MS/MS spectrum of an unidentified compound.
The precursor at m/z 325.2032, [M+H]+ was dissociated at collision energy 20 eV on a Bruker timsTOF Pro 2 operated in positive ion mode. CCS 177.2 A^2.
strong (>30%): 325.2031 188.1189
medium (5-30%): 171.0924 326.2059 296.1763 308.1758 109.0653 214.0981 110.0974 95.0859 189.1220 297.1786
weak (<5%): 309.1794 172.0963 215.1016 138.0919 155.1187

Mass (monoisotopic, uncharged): 324.1950
Which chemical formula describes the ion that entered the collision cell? C19H25N4O+
Which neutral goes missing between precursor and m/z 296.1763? CH3N
Which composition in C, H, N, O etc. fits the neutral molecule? C19H24N4O
Degree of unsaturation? 10
functional_groups: amide, secondary amine, benzene ring, pyrazole
Tentative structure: c1ccccc1-n1nccc1CCNC(=O)C1NCC12CCCC2
Record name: N-[2-(1-phenyl-1H-pyrazol-5-yl)ethyl]-2-azaspiro[3.4]octane-1-carboxamide
